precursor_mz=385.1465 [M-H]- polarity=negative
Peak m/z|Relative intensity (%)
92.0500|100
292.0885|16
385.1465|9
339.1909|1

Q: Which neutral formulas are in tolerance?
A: C23H19FN4O (-1.3 ppm), C17H33Cl2O3P (-1.7 ppm), C15H21ClF2N8 (-2.1 ppm), C10H24ClFN10OS (+2.6 ppm); 51 CHNOPSFCl formulas within 5 ppm
Q: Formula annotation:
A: C23H19FN4O
Q: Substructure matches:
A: amide; benzene ring; pyridine; pyrazole; aryl fluoride
Q: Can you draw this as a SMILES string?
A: O=C(Cc1cccnc1)NCc1cn(-c2ccccc2)nc1-c1ccc(F)cc1
Q: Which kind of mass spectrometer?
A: Orbitrap ID-X
Q: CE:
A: NCE 20
